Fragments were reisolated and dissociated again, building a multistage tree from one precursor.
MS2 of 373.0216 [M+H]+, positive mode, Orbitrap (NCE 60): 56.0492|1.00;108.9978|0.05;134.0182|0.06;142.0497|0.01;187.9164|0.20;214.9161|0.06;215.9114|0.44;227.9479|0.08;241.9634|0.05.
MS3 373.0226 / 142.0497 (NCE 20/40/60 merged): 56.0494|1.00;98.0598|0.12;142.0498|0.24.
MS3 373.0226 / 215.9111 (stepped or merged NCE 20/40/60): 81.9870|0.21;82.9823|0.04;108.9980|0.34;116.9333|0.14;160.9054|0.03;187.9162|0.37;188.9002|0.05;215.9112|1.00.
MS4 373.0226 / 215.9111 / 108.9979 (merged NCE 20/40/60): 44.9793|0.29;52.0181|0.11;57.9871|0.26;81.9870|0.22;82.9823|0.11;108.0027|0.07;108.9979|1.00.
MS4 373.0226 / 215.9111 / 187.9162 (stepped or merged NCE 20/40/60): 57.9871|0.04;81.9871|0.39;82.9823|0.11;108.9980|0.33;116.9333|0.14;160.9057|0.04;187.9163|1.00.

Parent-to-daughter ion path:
C14H18BrN2O3S+, minus C8H10BrNS gives C6H8NO3+
C14H18BrN2O3S+, minus C8H15NO2 gives C6H3BrNOS+, minus CBrO gives C5H3NS+
C14H18BrN2O3S+, minus C8H15NO2 gives C6H3BrNOS+, minus CO gives C5H3BrNS+
1. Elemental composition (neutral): C14H17BrN2O3S
2. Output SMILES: CC1=C(C(=O)OC(C)C)C(c2ccc(Br)s2)NC(=O)N1C
